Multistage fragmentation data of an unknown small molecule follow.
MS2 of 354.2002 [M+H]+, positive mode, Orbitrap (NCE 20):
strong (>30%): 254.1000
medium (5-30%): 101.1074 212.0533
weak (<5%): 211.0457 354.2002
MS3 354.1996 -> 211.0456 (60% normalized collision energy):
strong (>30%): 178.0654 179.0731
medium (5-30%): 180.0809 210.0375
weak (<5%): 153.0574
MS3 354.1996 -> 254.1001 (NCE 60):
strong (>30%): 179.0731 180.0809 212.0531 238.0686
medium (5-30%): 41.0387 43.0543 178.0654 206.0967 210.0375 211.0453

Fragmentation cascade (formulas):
C21H28N3S+ -(C8H19N2)-> C13H9NS+
C21H28N3S+ -(C5H12N2)-> C16H16NS+
Q: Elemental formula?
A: C21H27N3S
Q: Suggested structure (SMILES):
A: CC(C)c1ccc2c(c1)C(N1CCN(C)CC1)Cc1cccnc1S2
